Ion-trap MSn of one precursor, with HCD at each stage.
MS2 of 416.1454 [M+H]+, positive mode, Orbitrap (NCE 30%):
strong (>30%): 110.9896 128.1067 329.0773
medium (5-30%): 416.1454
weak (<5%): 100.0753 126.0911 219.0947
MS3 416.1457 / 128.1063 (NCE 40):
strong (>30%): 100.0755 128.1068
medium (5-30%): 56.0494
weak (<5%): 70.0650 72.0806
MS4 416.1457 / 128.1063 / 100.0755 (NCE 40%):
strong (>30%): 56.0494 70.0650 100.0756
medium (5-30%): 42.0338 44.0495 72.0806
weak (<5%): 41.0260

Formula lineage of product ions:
C21H26N3O2S2+, minus C14H12N2OS2 gives C7H14NO+, minus C2H4 gives C5H10NO+
FORMULA	C21H25N3O2S2
SMILES	C(CN1CCOCC1)CN(C(=O)c1cccs1)c1nc2ccc(CC)cc2s1
